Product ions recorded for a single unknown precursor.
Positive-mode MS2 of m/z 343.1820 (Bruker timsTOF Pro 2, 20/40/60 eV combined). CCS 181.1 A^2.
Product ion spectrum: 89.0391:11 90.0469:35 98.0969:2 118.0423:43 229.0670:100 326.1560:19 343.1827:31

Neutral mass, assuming [M+H]+: 343.1820 - 1.0073 = 342.1747 Da.
Formula: C20H23FN2O2, +1.1 ppm, RDBE 10 (one of 43 candidates at 10 ppm).
Product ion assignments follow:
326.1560 C20H21FNO2+, loss of ammonia (H3N)
229.0670 C14H10FO2+, loss of C6H14N2
90.0469 C7H6+, loss of C13H18FN2O2
89.0391 C7H5+, loss of C13H19FN2O2
Pieces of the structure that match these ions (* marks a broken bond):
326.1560 *C1CCN(C(=O)c2cccc(COc3cccc(F)c3)c2)C(C)C1
229.0670 *C(=O)c1cccc(COc2cccc(F)c2)c1
90.0469 *Cc1cccc(*)c1
89.0391 *Cc1cccc(*)c1
Here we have 1-{3-[(3-fluorophenoxy)methyl]benzoyl}-2-methylpiperidin-4-amine, C20H23FN2O2, whose SMILES is CC1CC(N)CCN1C(=O)c1cccc(COc2cccc(F)c2)c1.
